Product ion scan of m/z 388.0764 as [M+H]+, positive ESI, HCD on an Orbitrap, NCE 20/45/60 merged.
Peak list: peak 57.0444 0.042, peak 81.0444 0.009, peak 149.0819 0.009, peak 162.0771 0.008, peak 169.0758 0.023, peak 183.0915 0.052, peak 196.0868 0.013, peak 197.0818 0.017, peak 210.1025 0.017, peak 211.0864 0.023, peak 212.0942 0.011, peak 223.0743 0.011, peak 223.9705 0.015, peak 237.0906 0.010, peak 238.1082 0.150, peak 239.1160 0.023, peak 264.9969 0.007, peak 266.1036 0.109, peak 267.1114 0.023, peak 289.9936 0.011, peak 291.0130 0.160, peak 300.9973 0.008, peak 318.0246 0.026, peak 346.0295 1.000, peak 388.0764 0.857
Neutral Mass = 387.0695
Formula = C17H18BrN5O
Smiles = Cc1nc(-c2cn3c(n2)-c2ccc(Br)cc2OCC3)n(C(C)C)n1
